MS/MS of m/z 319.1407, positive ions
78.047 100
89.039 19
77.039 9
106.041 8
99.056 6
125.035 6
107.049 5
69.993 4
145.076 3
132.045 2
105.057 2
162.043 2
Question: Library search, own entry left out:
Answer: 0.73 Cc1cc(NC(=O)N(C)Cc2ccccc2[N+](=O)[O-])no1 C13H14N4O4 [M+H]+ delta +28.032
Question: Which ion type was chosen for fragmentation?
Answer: [M+H]+
Question: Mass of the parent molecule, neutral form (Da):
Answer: 318.1328
Question: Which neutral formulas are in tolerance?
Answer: C15H18N4O4 (+1.9 ppm), C15H26O3S2 (+3.4 ppm), C15H19ClN6 (-8.0 ppm), C9H23ClN4O6 (+8.8 ppm), C13H17F3N4O2 (+9.6 ppm); 43 CHNOPSFCl formulas within 10 ppm
Question: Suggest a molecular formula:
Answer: C15H18N4O4
Question: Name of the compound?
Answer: 3-(5-methyl-1,2-oxazol-3-yl)-1-[(4-nitrophenyl)methyl]-1-(propan-2-yl)urea
Question: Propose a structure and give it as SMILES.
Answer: Cc1cc(NC(=O)N(Cc2ccc([N+](=O)[O-])cc2)C(C)C)no1
Question: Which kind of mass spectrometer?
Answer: Bruker timsTOF Pro 2
Question: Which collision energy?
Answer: 60 eV
Question: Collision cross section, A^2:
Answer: 176.0
